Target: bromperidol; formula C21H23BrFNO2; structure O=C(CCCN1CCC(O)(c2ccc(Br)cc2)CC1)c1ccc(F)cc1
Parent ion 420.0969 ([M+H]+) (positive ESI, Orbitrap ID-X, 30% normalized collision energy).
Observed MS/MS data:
30-100%: 165.0710 [C10H10FO+]
5-30%: 123.0240 [C7H4FO+]
0-5%: 402.0868 [C21H22BrFNO+] 420.0971 [C21H24BrFNO2+]
